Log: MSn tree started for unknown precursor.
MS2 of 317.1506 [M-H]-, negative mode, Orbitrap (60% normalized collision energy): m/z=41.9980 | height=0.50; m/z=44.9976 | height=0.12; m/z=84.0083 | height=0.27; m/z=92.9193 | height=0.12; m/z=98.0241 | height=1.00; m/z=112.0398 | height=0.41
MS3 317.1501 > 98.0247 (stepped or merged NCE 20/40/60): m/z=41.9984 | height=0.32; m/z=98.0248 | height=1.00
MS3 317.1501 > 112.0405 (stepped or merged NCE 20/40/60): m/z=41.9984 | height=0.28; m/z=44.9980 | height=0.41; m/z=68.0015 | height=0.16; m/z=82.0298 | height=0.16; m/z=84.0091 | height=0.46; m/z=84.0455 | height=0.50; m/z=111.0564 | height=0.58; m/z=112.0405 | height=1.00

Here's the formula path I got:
C17H21N2O4- -(C13H17NO2)-> C4H4NO2-
C17H21N2O4- -(C12H15NO2)-> C5H6NO2-
formula: C17H22N2O4
smiles: CC(O)(CCc1ccccc1)CNC(=O)CN1C(=O)CCC1=O
